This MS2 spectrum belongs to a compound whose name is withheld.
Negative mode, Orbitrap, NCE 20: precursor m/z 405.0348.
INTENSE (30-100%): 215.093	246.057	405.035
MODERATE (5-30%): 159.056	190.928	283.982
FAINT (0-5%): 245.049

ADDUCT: [M-H]-
NEUTRAL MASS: 406.0422
FRAGMENTS: 283.982 C11H8Cl2N3S-, 215.093 C11H11N4O-
FORMULA: C18H16Cl2N4OS
SMILES: Cn1c(CNC(=O)c2ccccc2)nnc1SCc1ccc(Cl)c(Cl)c1
